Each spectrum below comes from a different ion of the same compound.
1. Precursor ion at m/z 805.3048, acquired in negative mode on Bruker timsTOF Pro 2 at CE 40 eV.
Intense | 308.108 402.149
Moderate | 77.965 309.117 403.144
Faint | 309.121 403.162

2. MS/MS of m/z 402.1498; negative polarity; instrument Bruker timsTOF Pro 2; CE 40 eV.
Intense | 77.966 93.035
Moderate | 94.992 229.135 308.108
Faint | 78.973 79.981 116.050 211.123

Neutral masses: 403.1560 from 805.3048 as [2M-H]-; 403.1571 from 402.1498 as [M-H]-.
State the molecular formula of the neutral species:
C20H25N3O4S
Fragment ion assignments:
from the [M-H]- precursor, 308.108 C14H18N3O3S-, 229.135 C14H17N2O-, 94.992 H3N2O2S-, 93.035 C6H5O-, 77.966 NO2S-
SMILES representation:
NS(=O)(=O)N1CCC(C(=O)NCc2ccccc2COc2ccccc2)CC1
